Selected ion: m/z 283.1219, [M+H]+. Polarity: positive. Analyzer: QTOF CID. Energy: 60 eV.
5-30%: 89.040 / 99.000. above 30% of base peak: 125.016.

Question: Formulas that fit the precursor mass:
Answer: C14H19ClN2O2 (+4.0 ppm), C10H23N2O3PS (-7.4 ppm), C11H23ClN2O2S (-8.0 ppm); 26 CHNOPSFCl formulas within 10 ppm
Question: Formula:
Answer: C14H19ClN2O2
Question: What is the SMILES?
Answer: NC(=O)C1(CNCc2ccc(Cl)cc2)CCOCC1
